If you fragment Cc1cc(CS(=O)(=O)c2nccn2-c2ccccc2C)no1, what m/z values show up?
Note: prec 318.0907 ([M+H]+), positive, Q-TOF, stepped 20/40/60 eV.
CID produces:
TALL: 157.077 [C10H9N2+]; 254.130; 318.092 [C15H16N3O3S+]
MEDIUM: 96.045 [C5H6NO+]; 116.050; 117.058; 118.066; 130.066; 156.069; 159.093 [C10H11N2+]; 171.093; 172.100
Collision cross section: 165.3
